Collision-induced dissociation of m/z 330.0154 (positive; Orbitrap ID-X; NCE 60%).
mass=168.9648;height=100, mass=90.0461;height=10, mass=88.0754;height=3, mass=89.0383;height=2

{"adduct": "[M+H]+", "neutral_mass": "329.0085", "formula": "C13H16BrNO2S", "precursor_ion": "C13H17BrNO2S+", "fragments": "168.9648 C7H6Br+; 90.0461 C7H6+", "smiles": "C1CN(C(=O)CSCc2ccc(Br)cc2)CCO1"}
